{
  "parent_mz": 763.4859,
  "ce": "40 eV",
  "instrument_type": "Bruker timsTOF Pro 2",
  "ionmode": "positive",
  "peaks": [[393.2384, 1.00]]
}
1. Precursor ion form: [2M+Na]+
2. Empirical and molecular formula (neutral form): C20H30N6O
3. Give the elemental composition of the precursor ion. C40H60N12NaO2+
